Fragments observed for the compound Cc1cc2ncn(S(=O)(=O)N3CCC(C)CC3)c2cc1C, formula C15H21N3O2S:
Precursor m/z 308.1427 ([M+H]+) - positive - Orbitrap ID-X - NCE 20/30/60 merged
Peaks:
strong (>30%): 98.096 308.143
medium (5-30%): 42.034 56.049 69.069 146.084 244.181
weak (<5%): 41.038 131.060 145.076 147.091 162.058
